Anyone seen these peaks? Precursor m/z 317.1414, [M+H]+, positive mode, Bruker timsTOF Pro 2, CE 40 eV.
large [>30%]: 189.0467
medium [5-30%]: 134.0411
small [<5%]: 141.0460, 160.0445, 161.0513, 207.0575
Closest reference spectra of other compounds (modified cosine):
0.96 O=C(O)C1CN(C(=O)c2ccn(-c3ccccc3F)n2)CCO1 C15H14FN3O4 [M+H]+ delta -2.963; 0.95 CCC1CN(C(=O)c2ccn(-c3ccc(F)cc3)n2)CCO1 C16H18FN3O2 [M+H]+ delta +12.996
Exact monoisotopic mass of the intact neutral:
316.1336
Formula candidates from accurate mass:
C16H17FN4O2 (+1.8 ppm), C15H21FO6 (+6.0 ppm), C12H26Cl2N2O3 (+6.6 ppm), C14H16F4N4 (+9.5 ppm); 47 CHNOPSFCl formulas within 10 ppm
Suggest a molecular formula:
C16H17FN4O2
How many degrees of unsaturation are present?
10
Elucidated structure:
CN1CCC(N(C)C(=O)c2ccn(-c3ccc(F)cc3)n2)C1=O
